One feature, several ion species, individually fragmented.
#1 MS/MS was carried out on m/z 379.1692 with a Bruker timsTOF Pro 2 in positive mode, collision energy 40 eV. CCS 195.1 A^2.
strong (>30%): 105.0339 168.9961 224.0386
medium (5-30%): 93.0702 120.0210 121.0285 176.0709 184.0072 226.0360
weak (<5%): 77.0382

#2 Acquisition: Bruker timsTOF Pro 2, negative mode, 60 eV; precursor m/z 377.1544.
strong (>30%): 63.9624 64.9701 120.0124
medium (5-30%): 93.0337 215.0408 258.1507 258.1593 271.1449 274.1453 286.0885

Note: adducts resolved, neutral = 378.1619 from 379.1692 as [M+H]+; 378.1617 from 377.1544 as [M-H]-.
Formula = C19H26N2O4S
Fragments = from the [M-H]- precursor, 258.1507 C16H20NO2-, 120.0124 C3H6NO2S-, 93.0337 C6H5O-, 64.9701 HO2S-, 63.9624 O2S-
Smiles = C=CCNS(=O)(=O)c1cccc(C(=O)N2CCC(C3CCCO3)CC2)c1
